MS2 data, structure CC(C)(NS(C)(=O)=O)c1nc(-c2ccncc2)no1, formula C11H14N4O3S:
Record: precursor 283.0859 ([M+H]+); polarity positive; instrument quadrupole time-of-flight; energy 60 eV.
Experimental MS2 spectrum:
S [>30%]: 105.0456 121.0406
M [5-30%]: 78.0350 [C5H4N+] 79.0426 [C5H5N+]
W [<5%]: 148.0512 [C7H6N3O+] 103.0300 120.0554 [C6H6N3+]
Collision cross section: 168.3
